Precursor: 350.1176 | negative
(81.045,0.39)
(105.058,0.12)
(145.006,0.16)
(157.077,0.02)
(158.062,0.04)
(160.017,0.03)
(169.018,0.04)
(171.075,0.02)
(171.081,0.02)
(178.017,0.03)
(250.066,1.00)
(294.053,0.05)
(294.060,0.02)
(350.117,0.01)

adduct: [M-H]-
candidate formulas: C12H25F3NO3PS (+1.1 ppm), C16H21N3O4S (-1.1 ppm), C15H19FN5O2P (-3.3 ppm), C13H19F6NO3 (-5.8 ppm), C15H26ClNO4S (-6.4 ppm); 73 CHNOPSFCl formulas within 10 ppm
formula: C16H21N3O4S
precursor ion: C16H20N3O4S-
neutral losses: C5H8O2 (a Boc group, as isobutene + CO2) to 250.066
groups: ester; aniline nitrogen; sulfonamide; benzene ring; pyrazole
smiles: Cc1cccc(C(=O)OC(C)(C)C)c1NS(=O)(=O)c1ccn(C)n1
instrument: Bruker timsTOF Pro 2
collision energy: 40 eV
ccs: 181.9
